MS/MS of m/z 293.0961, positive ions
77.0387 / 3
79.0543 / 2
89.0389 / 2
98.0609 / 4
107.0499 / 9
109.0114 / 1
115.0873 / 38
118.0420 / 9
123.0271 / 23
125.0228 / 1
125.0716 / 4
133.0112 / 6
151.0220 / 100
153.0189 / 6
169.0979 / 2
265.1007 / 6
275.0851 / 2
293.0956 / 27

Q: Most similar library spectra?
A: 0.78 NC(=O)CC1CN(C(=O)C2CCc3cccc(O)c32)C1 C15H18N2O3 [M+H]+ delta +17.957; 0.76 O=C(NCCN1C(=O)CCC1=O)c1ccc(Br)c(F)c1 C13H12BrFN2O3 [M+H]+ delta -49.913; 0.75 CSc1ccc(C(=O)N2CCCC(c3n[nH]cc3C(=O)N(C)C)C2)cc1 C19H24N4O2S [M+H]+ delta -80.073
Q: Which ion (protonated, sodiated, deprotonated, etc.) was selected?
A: [M+H]+
Q: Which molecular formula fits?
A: C14H16N2O3S
Q: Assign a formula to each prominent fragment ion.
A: 151.0220 C8H7OS+, 123.0271 C7H7S+, 118.0420 C8H6O+, 115.0873 C5H11N2O+, 107.0499 C7H7O+
Q: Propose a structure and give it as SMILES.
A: CN1CCC(NC(=O)C2CSc3ccccc3O2)C1=O
Q: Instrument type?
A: Bruker timsTOF Pro 2
Q: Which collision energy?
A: stepped 20/40/60 eV
Q: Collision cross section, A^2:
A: 163.0
